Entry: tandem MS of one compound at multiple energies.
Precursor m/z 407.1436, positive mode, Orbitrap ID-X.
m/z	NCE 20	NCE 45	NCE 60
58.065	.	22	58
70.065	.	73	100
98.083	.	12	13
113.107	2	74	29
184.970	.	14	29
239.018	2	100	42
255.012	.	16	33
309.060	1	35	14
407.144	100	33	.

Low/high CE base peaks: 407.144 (C19H28BrN4O+) / 70.065 (C4H8N+).
Adduct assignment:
[M+H]+
What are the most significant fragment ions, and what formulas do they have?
309.060 C14H18BrN2O+, 255.012 C10H12BrN2O+, 239.018 C10H12BrN2+, 184.970 C6H6BrN2+, 113.107 C6H13N2+, 98.083 C5H10N2+, 70.065 C4H8N+, 58.065 C3H8N+
Give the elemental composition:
C19H27BrN4O
SMILES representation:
CN1CCN(CC#CCOC2CCN(c3ccncc3Br)CC2)CC1
